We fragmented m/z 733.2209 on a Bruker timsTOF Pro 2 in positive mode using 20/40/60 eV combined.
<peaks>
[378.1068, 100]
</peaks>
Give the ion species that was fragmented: [2M+Na]+. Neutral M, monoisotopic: 355.1168. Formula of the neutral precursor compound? C18H17N3O5. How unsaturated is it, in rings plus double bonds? 12.
